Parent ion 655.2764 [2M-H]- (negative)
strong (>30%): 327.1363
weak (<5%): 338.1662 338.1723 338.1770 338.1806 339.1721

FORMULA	C18H20N2O4
FRAGMENTS	327.1363 C18H19N2O4-
INSTRUMENT	Bruker timsTOF Pro 2
COLLISION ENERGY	20 eV
CCS	247.7
